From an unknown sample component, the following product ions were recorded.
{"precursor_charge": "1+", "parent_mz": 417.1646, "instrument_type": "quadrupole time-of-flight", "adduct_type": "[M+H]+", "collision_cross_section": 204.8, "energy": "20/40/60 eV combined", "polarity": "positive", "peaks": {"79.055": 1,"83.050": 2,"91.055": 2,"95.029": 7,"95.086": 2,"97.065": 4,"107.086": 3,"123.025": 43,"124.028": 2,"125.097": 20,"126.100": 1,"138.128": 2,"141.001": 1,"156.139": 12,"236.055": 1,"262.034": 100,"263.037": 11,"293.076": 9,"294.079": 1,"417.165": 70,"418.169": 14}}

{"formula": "C22H25FN2O3S", "smiles": "Cc1cc(NC(=O)c2cccc(F)c2)sc1C(=O)N(C)C1C2CCOC2C1(C)C"}
